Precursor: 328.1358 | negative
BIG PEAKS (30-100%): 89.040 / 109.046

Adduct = [M-H]-
Formula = C19H20FNO3
Smiles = c1ccc(C(CC)(CNC(=O)c2cccc(F)c2C)C(=O)O)cc1
Instrument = Bruker timsTOF Pro 2
Collision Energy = 60 eV
Ccs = 252.9
